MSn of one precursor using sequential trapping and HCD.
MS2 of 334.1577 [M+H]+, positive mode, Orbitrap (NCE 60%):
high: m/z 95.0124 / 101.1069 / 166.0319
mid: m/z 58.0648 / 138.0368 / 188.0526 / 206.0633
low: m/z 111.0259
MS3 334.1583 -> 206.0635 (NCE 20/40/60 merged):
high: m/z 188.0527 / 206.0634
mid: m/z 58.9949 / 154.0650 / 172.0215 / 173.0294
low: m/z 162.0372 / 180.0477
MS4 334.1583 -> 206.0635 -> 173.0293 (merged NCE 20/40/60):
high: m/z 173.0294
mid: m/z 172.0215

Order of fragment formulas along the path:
C17H24N3O2S+ -(C6H12N2O)-> C11H12NOS+ -(CH5O)-> C10H7NS+
- Write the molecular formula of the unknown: C17H23N3O2S
- Deduced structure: CN1CCN(Cc2c(NC(=O)c3ccco3)sc(C)c2C)CC1
